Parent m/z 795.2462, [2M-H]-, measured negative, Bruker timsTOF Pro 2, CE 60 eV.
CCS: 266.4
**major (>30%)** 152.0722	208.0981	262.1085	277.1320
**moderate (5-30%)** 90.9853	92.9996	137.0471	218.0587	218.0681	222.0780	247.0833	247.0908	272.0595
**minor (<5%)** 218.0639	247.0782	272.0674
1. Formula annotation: C16H22N4O6S
2. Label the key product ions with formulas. 208.0981 C11H14NO3-; 90.9853 C2H3O2S-
3. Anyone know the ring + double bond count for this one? 8
4. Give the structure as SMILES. CCCn1c(O)nnc1S(=O)(=O)C(C)C(=O)Nc1ccc(OC)c(OC)c1
5. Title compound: N-(3,4-dimethoxyphenyl)-2-[(5-hydroxy-4-propyl-4H-1,2,4-triazol-3-yl)sulfonyl]propanamide
